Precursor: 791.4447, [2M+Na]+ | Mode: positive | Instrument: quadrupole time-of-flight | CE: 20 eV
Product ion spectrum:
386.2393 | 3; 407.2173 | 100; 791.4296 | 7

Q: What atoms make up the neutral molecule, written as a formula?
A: C20H28N6O2
Q: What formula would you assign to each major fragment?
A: 407.2173 C20H28N6NaO2+
